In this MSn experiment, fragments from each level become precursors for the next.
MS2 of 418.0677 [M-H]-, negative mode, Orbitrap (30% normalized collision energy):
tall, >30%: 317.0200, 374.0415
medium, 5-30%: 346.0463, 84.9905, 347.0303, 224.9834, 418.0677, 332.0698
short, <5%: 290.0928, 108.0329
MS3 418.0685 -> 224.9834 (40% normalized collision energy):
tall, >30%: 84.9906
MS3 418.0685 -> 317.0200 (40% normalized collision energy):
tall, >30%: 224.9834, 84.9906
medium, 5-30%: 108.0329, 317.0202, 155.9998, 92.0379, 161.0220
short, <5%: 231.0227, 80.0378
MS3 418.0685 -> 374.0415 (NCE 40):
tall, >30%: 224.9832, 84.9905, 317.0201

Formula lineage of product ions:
C16H15F3N3O5S- -(C9H11N3O2)-> C7H4F3O3S-
C16H15F3N3O5S- -(C2H4O)-> C14H11F3N3O4S-
{"formula": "C16H16F3N3O5S", "smiles": "CC(O)CNC(=O)c1ncc(S(=O)(=O)c2ccc(OC(F)(F)F)cc2)cc1N"}
